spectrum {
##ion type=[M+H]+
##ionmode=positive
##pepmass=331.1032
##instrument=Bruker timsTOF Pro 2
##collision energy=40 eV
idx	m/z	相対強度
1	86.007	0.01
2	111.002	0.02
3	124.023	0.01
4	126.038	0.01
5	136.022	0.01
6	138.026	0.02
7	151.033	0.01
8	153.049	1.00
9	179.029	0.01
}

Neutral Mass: 330.0951
Formula: C16H15FN4OS
Name: 3-[(3-fluorophenyl)methyl]-5-[1-(1,3-thiazol-2-yl)pyrrolidin-2-yl]-1,2,4-oxadiazole
Smiles: Fc1cccc(Cc2noc(C3CCCN3c3nccs3)n2)c1
